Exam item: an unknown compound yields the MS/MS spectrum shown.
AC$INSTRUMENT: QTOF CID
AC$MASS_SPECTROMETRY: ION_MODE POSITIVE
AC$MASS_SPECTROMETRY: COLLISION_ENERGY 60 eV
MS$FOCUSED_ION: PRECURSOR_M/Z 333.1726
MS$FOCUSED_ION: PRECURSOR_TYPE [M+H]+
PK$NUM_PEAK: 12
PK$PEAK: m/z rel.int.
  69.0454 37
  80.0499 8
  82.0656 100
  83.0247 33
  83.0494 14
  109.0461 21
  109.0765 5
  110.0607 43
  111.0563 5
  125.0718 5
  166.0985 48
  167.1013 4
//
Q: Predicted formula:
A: C17H21FN4O2
Q: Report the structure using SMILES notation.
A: Cc1noc(C2CCN(CC(=O)N(C)Cc3ccccc3F)C2)n1
